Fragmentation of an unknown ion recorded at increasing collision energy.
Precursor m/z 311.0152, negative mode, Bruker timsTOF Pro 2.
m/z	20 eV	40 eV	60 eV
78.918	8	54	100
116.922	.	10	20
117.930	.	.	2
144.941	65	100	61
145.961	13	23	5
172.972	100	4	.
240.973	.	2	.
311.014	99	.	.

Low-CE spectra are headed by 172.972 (C5H6BrN2-); high-CE spectra are headed by 78.918 (Br-).
ADDUCT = [M-H]-
FRAGMENTS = 172.972 C5H6BrN2-, 144.941 C3H2BrN2-, 78.918 Br-
FORMULA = C11H13BrN4O2
NAME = 4-bromo-1-ethyl-N-(5-ethyl-1,3-oxazol-2-yl)-1H-pyrazole-5-carboxamide
SMILES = CCc1cnc(NC(=O)c2c(Br)cnn2CC)o1
